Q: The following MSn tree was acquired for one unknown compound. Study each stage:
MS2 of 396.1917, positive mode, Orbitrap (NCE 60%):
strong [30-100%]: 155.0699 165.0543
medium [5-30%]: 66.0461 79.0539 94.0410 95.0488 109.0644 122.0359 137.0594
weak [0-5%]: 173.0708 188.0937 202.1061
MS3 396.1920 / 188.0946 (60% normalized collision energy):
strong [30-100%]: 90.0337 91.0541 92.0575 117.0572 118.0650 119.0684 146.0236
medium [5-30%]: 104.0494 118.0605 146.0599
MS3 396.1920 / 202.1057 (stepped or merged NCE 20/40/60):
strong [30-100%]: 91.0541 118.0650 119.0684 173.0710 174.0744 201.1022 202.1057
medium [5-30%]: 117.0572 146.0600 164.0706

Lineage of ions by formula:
C22H26N3O4+, minus C11H14NO3 gives C11H12N2O+
Q: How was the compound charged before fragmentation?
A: [M+H]+
Q: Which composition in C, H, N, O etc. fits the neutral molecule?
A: C22H25N3O4
Q: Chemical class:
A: Organoheterocyclic compounds > Diazinanes > Piperazines
Q: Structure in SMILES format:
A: COc1ccc(C(=O)N2CCN(c3ccc4c(c3)CCC(=O)N4)CC2)cc1OC
Q: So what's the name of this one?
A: vesnarinone
